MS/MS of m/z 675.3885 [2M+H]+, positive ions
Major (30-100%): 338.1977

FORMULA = C19H23N5O
PRECURSOR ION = C38H47N10O2+
FRAGMENTS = 338.1977 C19H24N5O+
INSTRUMENT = Bruker timsTOF Pro 2
COLLISION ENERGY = 20 eV
CCS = 254.0
